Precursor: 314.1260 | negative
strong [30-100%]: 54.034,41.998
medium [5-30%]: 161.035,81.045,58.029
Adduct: [M-H]-
Candidate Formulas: C15H17N5O3 (+0.4 ppm), C12H21ClF3N3O (+2.4 ppm), C9H23Cl2N7O (-2.7 ppm), C11H21F3N3O2P (+2.9 ppm), C12H24ClF2N3S (-4.7 ppm); 19 CHNOPSFCl formulas within 5 ppm
Formula: C15H17N5O3
Fragments: 81.045 C4H5N2-, 54.034 C3H4N-, 41.998 CNO-
Instrument: Orbitrap ID-X
Collision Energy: NCE 60
